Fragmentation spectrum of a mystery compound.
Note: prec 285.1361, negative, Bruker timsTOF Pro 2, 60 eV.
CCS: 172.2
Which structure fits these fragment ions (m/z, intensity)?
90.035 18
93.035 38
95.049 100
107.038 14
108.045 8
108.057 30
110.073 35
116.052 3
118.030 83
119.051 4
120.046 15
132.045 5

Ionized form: [M-H]-
Molecular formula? C15H18N4O2
Identify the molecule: 2-(3,4-dihydro-2H-1,4-benzoxazin-4-yl)-N-(1,3-dimethyl-1H-pyrazol-5-yl)acetamide
Structure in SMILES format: Cc1cc(NC(=O)CN2CCOc3ccccc32)n(C)n1
